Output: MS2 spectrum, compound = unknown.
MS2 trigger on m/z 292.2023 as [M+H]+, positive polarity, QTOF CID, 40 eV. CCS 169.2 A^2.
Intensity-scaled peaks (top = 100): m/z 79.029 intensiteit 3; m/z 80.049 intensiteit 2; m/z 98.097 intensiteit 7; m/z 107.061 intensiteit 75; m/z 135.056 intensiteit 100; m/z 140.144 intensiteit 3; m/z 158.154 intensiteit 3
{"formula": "C16H25N3O2", "smiles": "CC(O)CC1CCCCCN1C(=O)CCc1cnccn1"}
